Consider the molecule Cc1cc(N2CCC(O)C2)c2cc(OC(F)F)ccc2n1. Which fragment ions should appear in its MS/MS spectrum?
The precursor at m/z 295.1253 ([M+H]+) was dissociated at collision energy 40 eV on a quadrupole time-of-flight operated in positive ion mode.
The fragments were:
295.126 [999]
228.126 [504]
237.084 [374]
267.095 [219]
277.115 [139]
245.129 [138]
217.077 [91]
210.073 [84]
275.120 [78]
187.087 [62]
200.095 [61]
227.118 [57]
209.065 [52]
159.068 [48]
247.088 [48]
183.092 [44]
170.084 [35]
171.091 [34]
257.108 [28]
217.098 [26]
